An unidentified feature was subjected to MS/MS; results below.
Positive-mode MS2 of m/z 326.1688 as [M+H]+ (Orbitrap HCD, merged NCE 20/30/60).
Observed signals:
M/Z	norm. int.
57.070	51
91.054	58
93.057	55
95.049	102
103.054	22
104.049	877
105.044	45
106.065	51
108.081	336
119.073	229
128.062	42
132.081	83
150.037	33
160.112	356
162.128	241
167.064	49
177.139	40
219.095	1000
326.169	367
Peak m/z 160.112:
C11H14N+
Diagnostic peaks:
57.070 = butyl cation
Identify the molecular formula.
C19H23N3S
Anyone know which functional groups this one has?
aniline nitrogen; benzene ring
Proposed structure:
c1ccccc1C(CCCC)=NNC(=S)Nc1cccc(C)c1
